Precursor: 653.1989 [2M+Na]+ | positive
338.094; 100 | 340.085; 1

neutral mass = 315.1041
formula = C16H17N3O2S
instrument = Bruker timsTOF Pro 2
collision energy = 20 eV
ccs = 231.4
